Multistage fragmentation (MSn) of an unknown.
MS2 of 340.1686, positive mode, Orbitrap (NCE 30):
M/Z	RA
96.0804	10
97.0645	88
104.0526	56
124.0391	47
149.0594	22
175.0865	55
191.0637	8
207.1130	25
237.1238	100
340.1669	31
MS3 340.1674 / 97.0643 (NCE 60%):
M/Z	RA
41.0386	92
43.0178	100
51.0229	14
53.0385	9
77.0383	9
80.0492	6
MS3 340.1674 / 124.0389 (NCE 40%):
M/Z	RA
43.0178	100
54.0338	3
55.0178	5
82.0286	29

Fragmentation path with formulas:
C16H26N3O3S+, minus C10H17N3O2S gives C6H9O+
C16H26N3O3S+, minus C10H20N2OS gives C6H6NO2+
Question: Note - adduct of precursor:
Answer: [M+H]+
Question: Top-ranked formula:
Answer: C16H25N3O3S
Question: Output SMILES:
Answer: Cc1noc(C)c1C(=O)NCC1(N2CCSCC2)CCOCC1
